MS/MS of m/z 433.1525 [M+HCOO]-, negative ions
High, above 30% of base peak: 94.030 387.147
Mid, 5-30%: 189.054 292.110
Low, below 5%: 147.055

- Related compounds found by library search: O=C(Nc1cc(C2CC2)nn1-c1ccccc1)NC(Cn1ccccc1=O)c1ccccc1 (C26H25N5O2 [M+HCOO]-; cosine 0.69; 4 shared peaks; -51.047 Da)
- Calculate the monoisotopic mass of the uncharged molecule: 388.1535
- So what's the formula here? C22H20N4O3
- Groups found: amide; benzene ring; pyridine; furan; pyrazole
- Best-matching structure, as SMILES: Cn1cc(C(=O)NCc2ccc(Cn3ccccc3=O)cc2)c(-c2ccoc2)n1
- Instrument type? Bruker timsTOF Pro 2
- Collision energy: 20/40/60 eV combined
- CCS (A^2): 210.5
